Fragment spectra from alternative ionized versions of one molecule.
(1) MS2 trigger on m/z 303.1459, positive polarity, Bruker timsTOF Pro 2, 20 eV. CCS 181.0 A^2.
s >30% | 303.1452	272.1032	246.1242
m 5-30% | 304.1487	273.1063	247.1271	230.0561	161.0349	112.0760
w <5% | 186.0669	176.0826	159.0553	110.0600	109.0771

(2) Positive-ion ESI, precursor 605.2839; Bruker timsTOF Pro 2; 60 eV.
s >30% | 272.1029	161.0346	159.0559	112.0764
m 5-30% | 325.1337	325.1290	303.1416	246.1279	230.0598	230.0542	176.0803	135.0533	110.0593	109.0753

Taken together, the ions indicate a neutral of 302.1386 from 303.1459 as [M+H]+; 302.1383 from 605.2839 as [2M+H]+.
Q: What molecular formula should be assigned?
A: C15H18N4O3
Q: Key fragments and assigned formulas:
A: from the [2M+H]+ precursor, 112.0764 C6H10NO+
Q: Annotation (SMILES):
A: CNC(=O)Nc1cccc(NC(=O)c2cc(C(C)C)no2)c1
